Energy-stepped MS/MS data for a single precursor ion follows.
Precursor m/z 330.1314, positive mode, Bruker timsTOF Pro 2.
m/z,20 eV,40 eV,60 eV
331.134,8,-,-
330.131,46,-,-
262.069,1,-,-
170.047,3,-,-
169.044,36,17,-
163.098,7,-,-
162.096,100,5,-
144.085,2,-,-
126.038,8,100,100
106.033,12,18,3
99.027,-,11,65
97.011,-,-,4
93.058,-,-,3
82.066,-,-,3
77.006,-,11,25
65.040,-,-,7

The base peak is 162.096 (C7H16NOS+) when the collision energy is low and 126.038 (C6H8NS+) when it is high.
Adduct: [M+H]+. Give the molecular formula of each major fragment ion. 169.044 C7H9N2OS+, 162.096 C7H16NOS+, 126.038 C6H8NS+, 106.033 C3H8NOS+, 99.027 C5H7S+, 77.006 C2H5OS+. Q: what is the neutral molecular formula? C14H23N3O2S2. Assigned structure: CCc1cnc(CNC(=O)N2CCS(=O)C(C)(C)CC2)s1.
